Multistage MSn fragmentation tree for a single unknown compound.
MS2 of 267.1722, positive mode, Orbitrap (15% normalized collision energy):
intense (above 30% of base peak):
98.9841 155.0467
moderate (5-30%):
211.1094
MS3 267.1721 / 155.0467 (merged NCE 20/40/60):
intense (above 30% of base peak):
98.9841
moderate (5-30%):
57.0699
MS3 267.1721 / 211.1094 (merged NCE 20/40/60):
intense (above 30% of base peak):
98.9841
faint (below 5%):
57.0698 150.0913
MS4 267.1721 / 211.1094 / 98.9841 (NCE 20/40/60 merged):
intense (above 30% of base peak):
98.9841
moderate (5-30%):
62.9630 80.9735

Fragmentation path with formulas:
C12H28O4P+, minus C8H16 gives C4H12O4P+
C12H28O4P+, minus C4H8 gives C8H20O4P+
- So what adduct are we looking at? [M+H]+
- Empirical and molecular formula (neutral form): C12H27O4P
- What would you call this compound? Tributyl phosphate
- What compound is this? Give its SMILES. CCCCOP(=O)(OCCCC)OCCCC
